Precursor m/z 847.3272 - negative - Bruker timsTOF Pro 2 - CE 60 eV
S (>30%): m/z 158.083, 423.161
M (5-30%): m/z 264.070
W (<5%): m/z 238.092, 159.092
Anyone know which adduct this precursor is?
[2M-H]-
From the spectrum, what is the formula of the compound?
C20H28N2O6S
Fragment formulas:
264.070 C13H14NO3S-; 158.083 C7H12NO3-
Top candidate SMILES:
O=C(O)CC1(NC(=O)Cc2ccc(S(=O)(=O)N3CCCCC3)cc2)CCOCC1
